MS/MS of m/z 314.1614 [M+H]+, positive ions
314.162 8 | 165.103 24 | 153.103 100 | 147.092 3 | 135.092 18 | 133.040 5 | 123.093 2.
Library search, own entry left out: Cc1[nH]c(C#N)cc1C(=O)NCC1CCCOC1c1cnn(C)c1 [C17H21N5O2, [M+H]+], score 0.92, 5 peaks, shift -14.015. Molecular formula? C16H19N5O2. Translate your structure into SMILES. C1CCOC(c2ccn[nH]2)C1CNC(=O)c1ccc(C#N)n1C. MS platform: Bruker timsTOF Pro 2. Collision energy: 20 eV. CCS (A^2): 179.9.
